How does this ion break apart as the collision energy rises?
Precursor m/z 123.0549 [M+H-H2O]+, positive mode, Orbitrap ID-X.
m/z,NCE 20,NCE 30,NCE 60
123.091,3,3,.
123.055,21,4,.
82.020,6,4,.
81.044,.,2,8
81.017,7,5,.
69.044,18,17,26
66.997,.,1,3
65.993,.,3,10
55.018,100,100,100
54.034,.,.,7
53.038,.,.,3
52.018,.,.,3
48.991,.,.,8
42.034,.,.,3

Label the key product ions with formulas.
69.044 C3H5N2+, 55.018 C3H3O+
Which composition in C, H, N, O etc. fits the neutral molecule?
C6H8N2O2
Identity:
3-(1H-pyrazol-1-yl)propanoic acid
Give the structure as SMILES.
c1ccn(CCC(=O)O)n1
